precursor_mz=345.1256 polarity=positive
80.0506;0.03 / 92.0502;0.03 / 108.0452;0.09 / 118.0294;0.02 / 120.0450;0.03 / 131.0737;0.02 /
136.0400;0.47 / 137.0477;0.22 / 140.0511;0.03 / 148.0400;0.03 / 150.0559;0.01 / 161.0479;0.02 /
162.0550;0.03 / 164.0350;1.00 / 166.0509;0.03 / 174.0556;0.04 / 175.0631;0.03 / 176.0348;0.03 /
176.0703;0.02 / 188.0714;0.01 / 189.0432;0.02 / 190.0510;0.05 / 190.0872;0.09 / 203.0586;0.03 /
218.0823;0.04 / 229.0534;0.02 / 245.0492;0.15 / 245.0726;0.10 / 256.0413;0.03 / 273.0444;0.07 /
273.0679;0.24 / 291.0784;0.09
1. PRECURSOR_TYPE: [M+H]+
2. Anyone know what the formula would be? C18H17FN2O4
3. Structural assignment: Cc1ncc(C(=O)O)cc1C(=O)Nc1cc(F)ccc1OCC1CC1
4. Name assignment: 5-{[2-(cyclopropylmethoxy)-5-fluorophenyl]carbamoyl}-6-methylpyridine-3-carboxylic acid
5. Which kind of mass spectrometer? Bruker timsTOF Pro 2
6. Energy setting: 40 eV
7. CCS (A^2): 182.9
